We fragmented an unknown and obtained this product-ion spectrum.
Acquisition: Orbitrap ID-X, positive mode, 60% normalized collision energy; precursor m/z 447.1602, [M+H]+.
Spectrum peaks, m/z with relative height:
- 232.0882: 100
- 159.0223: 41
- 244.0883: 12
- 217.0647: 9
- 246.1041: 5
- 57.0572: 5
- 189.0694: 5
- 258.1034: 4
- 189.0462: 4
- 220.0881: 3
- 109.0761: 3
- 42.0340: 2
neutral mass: 446.1536
fragments: 258.1034 C14H13FN3O+, 246.1041 C13H13FN3O+, 244.0883 C13H11FN3O+, 232.0882 C12H11FN3O+, 220.0881 C11H11FN3O+, 189.0462 C10H6FN2O+, 159.0223 C5H7N2O2S+, 57.0572 C3H7N+
formula: C20H23FN6O3S
rdbe: 12
smiles: COc1ccc(-c2ncnc(N3CC(N(C)S(=O)(=O)c4c(C)n[nH]c4C)C3)c2F)cc1
